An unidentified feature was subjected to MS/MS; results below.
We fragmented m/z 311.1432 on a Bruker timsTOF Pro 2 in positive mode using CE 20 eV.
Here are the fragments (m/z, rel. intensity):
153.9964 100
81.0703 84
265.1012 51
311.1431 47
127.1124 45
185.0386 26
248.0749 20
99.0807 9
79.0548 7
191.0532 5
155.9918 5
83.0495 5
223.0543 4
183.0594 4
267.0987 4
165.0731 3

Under [M+H]+, neutral M equals 311.1432 - 1.0073 = 310.1359 Da.
For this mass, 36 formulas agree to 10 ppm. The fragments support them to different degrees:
C15H22N2O3S +2.6 ppm, 97%
C10H23ClN6OS +5.4 ppm, 96%
C9H23N6O2PS +5.9 ppm, 71%
Chosen: C15H22N2O3S. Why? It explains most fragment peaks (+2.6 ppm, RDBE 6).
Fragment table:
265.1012 C13H17N2O2S+, loss of ethanol (C2H6O)
248.0749 C13H14NO2S+, loss of C2H9NO
153.9964 C6H4NO2S+, loss of C9H19NO
127.1124 C8H15O+, loss of C7H8N2O2S
99.0807 C6H11O+, loss of C9H12N2O2S
81.0703 C6H9+, loss of C9H14N2O3S
79.0548 C6H7+, loss of C9H16N2O3S
Likely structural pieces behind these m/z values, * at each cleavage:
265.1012 *C1CC(N(C)C(=O)c2cc(C(N)=O)cs2)C1(C)C
248.0749 *C(=O)c1csc(C(=O)N(C)C2CC(*)C2(C)C)c1
153.9964 *C(=O)c1cc(C(N)=O)cs1
127.1124 *C1CC(OCC)C1(C)C
Compound: CCOC1CC(N(C)C(=O)c2cc(C(N)=O)cs2)C1(C)C; Formula: C15H22N2O3S
A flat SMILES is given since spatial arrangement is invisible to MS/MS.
